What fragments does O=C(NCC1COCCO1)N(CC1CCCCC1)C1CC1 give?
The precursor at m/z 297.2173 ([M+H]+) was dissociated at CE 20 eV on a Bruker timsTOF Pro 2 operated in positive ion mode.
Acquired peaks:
97.1019 (22) 154.1597 (100) 180.1389 (28) 297.2183 (31)
